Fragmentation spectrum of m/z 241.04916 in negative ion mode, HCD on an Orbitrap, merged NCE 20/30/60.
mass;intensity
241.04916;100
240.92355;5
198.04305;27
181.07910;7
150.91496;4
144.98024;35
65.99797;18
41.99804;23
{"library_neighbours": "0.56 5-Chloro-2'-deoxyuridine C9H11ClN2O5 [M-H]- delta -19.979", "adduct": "[M-H]-", "formula": "C9H11ClN4O2", "fragments": "198.04305 C8H9ClN3O-, 144.98024 C4H2ClN2O2-", "class": "Pyrimidines and pyrimidine derivatives", "smiles": "N=C1CCCN1Cc1nc(O)nc(O)c1Cl", "name": "Tipiracil"}
